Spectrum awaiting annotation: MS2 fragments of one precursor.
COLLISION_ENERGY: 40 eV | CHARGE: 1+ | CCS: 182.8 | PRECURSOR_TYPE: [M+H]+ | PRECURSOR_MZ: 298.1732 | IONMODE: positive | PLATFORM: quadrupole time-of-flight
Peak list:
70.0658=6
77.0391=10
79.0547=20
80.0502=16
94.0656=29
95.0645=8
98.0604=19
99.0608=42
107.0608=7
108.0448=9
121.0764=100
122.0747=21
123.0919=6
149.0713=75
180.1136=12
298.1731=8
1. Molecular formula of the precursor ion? C15H22F2N3O+
2. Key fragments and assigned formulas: 149.0713 C8H9N2O+; 121.0764 C7H9N2+; 99.0608 C6H8F+
3. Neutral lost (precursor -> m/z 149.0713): C7H13F2N
4. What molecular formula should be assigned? C15H21F2N3O
5. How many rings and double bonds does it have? 6
6. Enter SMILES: CN(C(=O)C1CC1c1cnn(C)c1)C1CCC(F)(F)CC1
